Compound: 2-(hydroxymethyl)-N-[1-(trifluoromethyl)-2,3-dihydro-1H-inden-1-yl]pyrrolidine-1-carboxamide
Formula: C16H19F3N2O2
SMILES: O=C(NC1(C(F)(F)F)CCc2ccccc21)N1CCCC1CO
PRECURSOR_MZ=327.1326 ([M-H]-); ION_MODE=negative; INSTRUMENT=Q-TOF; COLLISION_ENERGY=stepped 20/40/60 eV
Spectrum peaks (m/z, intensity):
strong (>30%): 257.130 [C15H17N2O2-] 327.133 [C16H18F3N2O2-]
medium (5-30%): 68.997 [CF3-] 128.050 [C9H6N-] 130.066 [C9H8N-] 156.046 [C10H6NO-]
